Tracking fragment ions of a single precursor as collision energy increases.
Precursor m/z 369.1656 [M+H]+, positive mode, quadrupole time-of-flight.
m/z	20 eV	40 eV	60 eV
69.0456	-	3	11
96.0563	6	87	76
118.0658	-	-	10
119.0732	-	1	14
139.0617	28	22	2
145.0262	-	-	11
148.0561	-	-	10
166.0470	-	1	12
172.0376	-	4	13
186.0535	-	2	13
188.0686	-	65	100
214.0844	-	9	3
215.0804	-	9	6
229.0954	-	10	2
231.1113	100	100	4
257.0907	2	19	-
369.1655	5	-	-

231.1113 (C11H14F3N2+) is most intense at low collision energy but is overtaken by 188.0686 (C9H9F3N+) at high collision energy.
FORMULA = C16H19F3N6O
SMILES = Cn1cnc(CNC(=O)N2CCN(c3cccc(C(F)(F)F)c3)CC2)n1
NAME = N-[(1-methyl-1H-1,2,4-triazol-3-yl)methyl]-4-[3-(trifluoromethyl)phenyl]piperazine-1-carboxamide
